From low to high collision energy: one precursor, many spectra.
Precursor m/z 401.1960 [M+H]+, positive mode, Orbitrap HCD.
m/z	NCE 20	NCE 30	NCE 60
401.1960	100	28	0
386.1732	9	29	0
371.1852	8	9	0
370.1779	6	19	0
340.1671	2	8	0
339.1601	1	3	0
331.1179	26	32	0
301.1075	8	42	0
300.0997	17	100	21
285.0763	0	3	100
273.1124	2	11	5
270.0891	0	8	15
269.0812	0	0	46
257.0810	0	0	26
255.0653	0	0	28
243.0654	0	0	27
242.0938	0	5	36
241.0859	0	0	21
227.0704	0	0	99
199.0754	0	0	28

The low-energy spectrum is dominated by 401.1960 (C23H29O6+), the high-energy spectrum by 285.0763 (C16H13O5+).
{"fragments": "386.1732 C22H26O6+; 370.1779 C22H26O5+; 331.1179 C18H19O6+; 301.1075 C17H17O5+; 300.0997 C17H16O5+; 285.0763 C16H13O5+; 273.1124 C16H17O4+; 270.0891 C16H14O4+", "formula": "C23H28O6", "name": "Schisandrin B", "smiles": "COc1cc2c(c(OC)c1OC)-c1c(cc3c(c1OC)OCO3)CC(C)C(C)C2", "reported_from": "Schisandra chinensis, Schisandra sphenanthera, Schisandra rubriflora, among others"}
